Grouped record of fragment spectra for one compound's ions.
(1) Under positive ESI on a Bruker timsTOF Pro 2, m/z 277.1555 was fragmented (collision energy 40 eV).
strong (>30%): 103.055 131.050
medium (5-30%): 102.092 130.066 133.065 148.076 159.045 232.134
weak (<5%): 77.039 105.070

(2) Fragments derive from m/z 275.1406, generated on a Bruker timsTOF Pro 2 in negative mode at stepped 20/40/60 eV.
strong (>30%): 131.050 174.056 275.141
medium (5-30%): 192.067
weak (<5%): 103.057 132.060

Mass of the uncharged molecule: 276.1482 from 277.1555 as [M+H]+, 276.1479 from 275.1406 as [M-H]-.
Formula: C15H20N2O3
Fragments: from the [M+H]+ precursor, 232.134 C14H18NO2+, 159.045 C10H7O2+, 131.050 C9H7O+, 103.055 C8H7+, 102.092 C5H12NO+
Smiles: CC1CN(C(=O)CCc2ccccc2C(N)=O)CCO1
